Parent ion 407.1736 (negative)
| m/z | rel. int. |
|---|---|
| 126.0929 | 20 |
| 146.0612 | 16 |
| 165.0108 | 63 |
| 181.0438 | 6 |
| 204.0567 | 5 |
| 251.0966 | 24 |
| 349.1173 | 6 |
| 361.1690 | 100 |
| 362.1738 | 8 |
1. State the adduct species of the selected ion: [M+HCOO]-
2. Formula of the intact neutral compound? C20H27ClN2O2
3. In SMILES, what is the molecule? c1ccc(Cl)c(CCC(=O)NC2CCN(C(=O)C3CCCCC3)C2)c1
4. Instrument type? Bruker timsTOF Pro 2
5. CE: 40 eV
6. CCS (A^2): 203.3
